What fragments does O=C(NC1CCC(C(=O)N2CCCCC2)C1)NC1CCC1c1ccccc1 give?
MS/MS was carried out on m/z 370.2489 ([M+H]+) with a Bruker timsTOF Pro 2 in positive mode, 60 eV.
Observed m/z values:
BIG PEAKS (>30%): [91.0547 [C7H7+] 112.0761 [C6H10NO+]]
MID-SIZE PEAKS (5-30%): [69.0705 [C5H9+] 84.0813 [C5H10N+] 86.0971 [C5H12N+] 116.0624 [C9H8+] 131.0859 [C10H11+] 180.1387 [C11H18NO+]]
SMALL PEAKS (<5%): [67.0550 [C5H7+] 95.0500 [C6H7O+] 105.0703 [C8H9+] 115.0544 [C9H7+] 129.0700 [C10H9+] 146.0604 [C9H8NO+] 152.1437 [C10H18N+]]
CCS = 194.9
